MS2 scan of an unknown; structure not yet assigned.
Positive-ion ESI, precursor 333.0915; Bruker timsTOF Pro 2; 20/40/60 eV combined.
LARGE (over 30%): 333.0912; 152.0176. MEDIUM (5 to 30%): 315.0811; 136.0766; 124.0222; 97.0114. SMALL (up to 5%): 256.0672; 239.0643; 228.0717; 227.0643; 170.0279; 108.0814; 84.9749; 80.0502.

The [M+H]+ assignment implies a neutral mass of 333.0915 - 1.0073 = 332.0842 Da.
Formula: C16H16N2O4S, +3.4 ppm, RDBE 10 (one of 88 candidates at 10 ppm).
Fragment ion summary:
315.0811 C16H15N2O3S+, loss of water (H2O)
152.0176 C7H6NOS+, loss of C9H11NO3
136.0766 C8H10NO+, loss of C8H7NO3S
124.0222 C6H6NS+, loss of C10H11NO4
We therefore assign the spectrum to Cc1cc(OCC(=O)O)ccc1NC(=O)c1csc(C2CC2)n1, a compound of formula C16H16N2O4S.
